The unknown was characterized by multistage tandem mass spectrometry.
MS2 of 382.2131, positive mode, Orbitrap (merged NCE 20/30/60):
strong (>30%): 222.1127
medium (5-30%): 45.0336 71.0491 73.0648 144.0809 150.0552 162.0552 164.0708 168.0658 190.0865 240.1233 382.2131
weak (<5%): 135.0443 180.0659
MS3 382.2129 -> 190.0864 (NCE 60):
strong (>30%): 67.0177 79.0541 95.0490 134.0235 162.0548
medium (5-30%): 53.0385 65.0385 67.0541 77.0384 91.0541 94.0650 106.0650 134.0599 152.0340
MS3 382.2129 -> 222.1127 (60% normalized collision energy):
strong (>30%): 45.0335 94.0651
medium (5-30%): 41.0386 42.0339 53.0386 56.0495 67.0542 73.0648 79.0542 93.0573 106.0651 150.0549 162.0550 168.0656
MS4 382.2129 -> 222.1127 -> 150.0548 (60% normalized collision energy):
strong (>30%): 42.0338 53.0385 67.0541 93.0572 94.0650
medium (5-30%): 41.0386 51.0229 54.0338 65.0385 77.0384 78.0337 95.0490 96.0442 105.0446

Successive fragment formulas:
C22H28N3O3+ -(C11H16N2O)-> C11H12NO2+
C22H28N3O3+ -(C10H12N2)-> C12H16NO3+ -(C4H8O)-> C8H8NO2+
Adduct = [M+H]+
Formula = C22H27N3O3
Smiles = COCCCn1c(C)cc(C)c(C(=O)NCCc2c[nH]c3ccccc23)c1=O
